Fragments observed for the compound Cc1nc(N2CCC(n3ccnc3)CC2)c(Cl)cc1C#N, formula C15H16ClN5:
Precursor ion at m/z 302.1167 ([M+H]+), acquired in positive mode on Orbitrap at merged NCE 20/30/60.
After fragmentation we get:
169.0161 (16), 170.0710 (11), 180.0322 (100), 206.0479 (11), 234.0792 (58), 302.1165 (29)
